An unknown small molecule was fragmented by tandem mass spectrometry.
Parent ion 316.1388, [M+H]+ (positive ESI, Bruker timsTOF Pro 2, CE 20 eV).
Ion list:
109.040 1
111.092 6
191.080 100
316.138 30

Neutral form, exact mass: 315.1307. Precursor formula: C13H17F3N5O+. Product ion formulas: 191.080 C8H10F3N2+, 111.092 C6H11N2+. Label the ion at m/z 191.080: C8H10F3N2+. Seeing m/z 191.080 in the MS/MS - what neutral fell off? C5H7N3O. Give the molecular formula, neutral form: C13H16F3N5O. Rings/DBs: 7. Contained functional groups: amide; pyrazole; trifluoromethyl. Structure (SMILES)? Cc1cc(C(=O)NC(c2c(C)nn(C)c2C)C(F)(F)F)[nH]n1.
